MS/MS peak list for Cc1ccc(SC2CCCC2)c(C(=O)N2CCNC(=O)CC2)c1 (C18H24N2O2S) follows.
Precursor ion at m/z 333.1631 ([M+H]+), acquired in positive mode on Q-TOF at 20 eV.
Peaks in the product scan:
|| ProductMz || int ||
|| 115.0877 || 0.03 ||
|| 151.0221 || 0.02 ||
|| 163.0586 || 0.03 ||
|| 175.0584 || 0.04 ||
|| 191.0896 || 0.02 ||
|| 201.0739 || 1.00 ||
|| 203.0714 || 0.06 ||
|| 219.0846 || 0.37 ||
|| 221.0823 || 0.02 ||
|| 264.0612 || 0.03 ||
CCS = 179.3
